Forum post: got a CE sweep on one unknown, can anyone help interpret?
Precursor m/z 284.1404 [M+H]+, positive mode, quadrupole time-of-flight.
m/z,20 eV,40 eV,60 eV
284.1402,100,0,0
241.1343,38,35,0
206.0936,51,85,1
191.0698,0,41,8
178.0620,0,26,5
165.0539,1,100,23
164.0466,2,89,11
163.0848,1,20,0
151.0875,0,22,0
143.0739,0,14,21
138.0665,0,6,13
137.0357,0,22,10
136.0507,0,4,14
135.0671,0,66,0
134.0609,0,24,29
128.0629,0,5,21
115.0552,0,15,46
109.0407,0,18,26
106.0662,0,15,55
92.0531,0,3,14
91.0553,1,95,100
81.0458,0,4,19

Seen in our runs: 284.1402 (C16H18N3O2+) tops the low-energy scan, 91.0553 (C7H7+) tops the high-energy scan.
Can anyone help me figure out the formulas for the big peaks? 241.1343 C15H17N2O+, 206.0936 C10H12N3O2+, 191.0698 C9H9N3O2+, 178.0620 C8H8N3O2+, 165.0539 C7H7N3O2+, 164.0466 C7H6N3O2+, 151.0875 C8H11N2O+, 143.0739 C10H9N+. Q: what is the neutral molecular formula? C16H17N3O2. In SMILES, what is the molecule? C=CCN1CC2=C(C1=O)C(c1ccccc1)NC(=O)N2C.
